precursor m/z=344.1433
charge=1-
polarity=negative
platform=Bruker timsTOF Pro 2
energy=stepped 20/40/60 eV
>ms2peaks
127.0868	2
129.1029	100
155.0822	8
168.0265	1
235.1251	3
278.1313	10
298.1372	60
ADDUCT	[M+HCOO]-
NEUTRAL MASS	299.1445
PRECURSOR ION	C15H20F2N3O4-
FRAGMENTS	298.1372 C14H18F2N3O2-, 278.1313 C14H17FN3O2-, 155.0822 C7H11N2O2-, 129.1029 C6H13N2O-
NEUTRAL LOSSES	CH2O2 (formic acid from the adduct) to 298.1372
FORMULA	C14H19F2N3O2
RDBE	6
GROUPS	amide; urea; benzene ring; aryl fluoride
SMILES	CC(C)CNC(=O)CNC(=O)NCc1cc(F)ccc1F
